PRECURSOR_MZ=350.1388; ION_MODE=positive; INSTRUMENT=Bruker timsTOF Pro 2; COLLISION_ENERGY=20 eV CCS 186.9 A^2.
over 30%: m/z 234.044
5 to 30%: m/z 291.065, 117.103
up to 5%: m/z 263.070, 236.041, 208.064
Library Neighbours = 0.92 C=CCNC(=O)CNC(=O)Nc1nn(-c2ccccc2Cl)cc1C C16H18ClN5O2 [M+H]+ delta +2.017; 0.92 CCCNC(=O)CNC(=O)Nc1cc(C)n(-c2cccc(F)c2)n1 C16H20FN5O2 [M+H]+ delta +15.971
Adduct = [M+H]+
Formula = C16H20ClN5O2
Smiles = CCCNC(=O)CNC(=O)Nc1cc(C)n(-c2ccccc2Cl)n1
